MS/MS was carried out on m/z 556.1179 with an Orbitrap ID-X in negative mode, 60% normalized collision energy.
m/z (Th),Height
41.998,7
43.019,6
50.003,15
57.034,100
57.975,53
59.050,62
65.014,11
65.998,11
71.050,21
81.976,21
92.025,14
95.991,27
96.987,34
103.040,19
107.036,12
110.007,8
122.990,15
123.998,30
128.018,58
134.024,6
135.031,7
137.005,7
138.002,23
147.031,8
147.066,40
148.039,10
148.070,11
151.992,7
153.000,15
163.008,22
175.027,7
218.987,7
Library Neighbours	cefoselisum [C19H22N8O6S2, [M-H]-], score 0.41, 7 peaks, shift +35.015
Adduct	[M-H]-
Formula	C21H27N5O9S2
Fragments	147.066 C6H11O4-; 96.987 C3HN2S-; 59.050 C3H7O-; 57.975 CNS-; 57.034 C3H5O-
Rdbe	11
Class	Beta lactams
Name	cefpodoxime proxetil
Smiles	COCC1=C(C(=O)OC(C)OC(=O)OC(C)C)N2C(=O)C(NC(=O)C(=NOC)c3csc(N)n3)C2SC1
